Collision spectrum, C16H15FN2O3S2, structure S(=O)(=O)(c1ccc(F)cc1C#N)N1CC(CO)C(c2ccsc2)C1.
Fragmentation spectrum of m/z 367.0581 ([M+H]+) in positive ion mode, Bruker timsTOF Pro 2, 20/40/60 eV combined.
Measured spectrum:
pic 97.0108 / 100 "C5H5S+"
pic 137.0423 / 76 "C8H9S+"
pic 149.0405 / 74
pic 120.0247 / 65 "C7H3FN+"
pic 183.9868 / 45 "C7H3FNO2S+"
pic 115.0545 / 42
pic 148.0311 / 40
pic 164.0532 / 38 "C9H10NS+"
pic 213.0136 / 27 "C8H6FN2O2S+"
pic 123.0266 / 26 "C7H7S+"
pic 349.0479 / 24 "C16H14FN2O2S2+"
pic 165.0601 / 22
pic 134.0189 / 18 "C8H6S+"
pic 367.0583 / 17 "C16H16FN2O3S2+"
pic 251.0293 / 15 "C11H8FN2O2S+"
pic 100.0184 / 15 "C7H2N+"
Ion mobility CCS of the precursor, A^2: 181.9
